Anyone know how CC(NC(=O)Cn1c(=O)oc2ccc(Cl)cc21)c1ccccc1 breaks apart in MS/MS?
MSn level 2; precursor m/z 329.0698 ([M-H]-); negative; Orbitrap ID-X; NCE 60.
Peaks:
peakList <- data.frame(productMz = c(154.0056, 167.9849, 82.0292, 182.0005, 151.9901, 117.0213, 143.0243),
  int = c(100, 7, 7, 4, 3, 2, 2),
  assignment = c(NA, NA, "C4H4NO-", NA, NA, NA, NA))
